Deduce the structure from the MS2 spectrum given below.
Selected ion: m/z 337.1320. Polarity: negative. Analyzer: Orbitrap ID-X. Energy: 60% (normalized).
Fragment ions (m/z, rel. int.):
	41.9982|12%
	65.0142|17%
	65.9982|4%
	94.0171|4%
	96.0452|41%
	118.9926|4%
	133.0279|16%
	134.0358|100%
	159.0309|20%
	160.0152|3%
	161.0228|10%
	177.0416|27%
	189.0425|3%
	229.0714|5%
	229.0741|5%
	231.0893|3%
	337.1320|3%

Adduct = [M-H]-
Formula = C18H18N4O3
Smiles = O=C(NCC1(C(O)c2ccccc2)CC1)c1c[nH]n2c(=O)ccnc12
Name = N-({1-[hydroxy(phenyl)methyl]cyclopropyl}methyl)-7-oxo-4H,7H-pyrazolo[1,5-a]pyrimidine-3-carboxamide
